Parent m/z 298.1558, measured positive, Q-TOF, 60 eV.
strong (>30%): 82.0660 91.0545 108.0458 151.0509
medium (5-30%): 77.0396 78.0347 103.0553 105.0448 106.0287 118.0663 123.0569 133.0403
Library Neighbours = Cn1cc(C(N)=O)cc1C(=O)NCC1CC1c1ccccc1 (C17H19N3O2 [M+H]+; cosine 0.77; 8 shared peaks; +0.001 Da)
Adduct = [M+H]+
Formula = C17H19N3O2
Diagnostic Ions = 91.0545 = benzyl/tropylium, 77.0396 = phenyl
Groups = amide, benzene ring
Smiles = N(C(=O)c1cc(C(N)=O)cn1C)c1ccc(C2CCC2)cc1
